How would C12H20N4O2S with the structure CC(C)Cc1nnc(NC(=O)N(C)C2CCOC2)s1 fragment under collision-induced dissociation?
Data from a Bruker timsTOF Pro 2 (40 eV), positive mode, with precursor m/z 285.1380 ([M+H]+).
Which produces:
184.0547 100 C7H10N3OS+
142.0074 20 C4H4N3OS+
128.0711 16 C6H10NO2+
94.0652 10 C6H8N+
100.0393 7 C4H6NO2+
186.0516 6
100.0762 5 C5H10NO+
141.0487 5 C6H9N2S+
102.0916 5 C5H12NO+
84.0807 5 C5H10N+
74.0599 5 C3H8NO+
187.0666 4 C6H11N4OS+
71.0495 4 C4H7O+
69.0337 4 C4H5O+
82.0651 4 C5H8N+
140.9996 3
213.0831 3
74.0062 2
100.9806 2
99.0015 2 C3H3N2S+
CCS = 165.1
